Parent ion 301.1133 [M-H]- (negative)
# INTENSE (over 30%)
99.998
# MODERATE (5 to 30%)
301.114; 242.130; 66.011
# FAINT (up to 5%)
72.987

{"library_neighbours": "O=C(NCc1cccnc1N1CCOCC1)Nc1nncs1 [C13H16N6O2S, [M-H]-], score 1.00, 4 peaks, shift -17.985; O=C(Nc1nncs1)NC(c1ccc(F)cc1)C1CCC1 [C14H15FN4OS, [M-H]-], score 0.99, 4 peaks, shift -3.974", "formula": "C15H18N4OS", "smiles": "n1csc(NC(=O)NC(c2ccccc2)C2CCCC2)n1", "instrument": "Bruker timsTOF Pro 2", "collision_energy": "stepped 20/40/60 eV", "ccs": "178.5"}
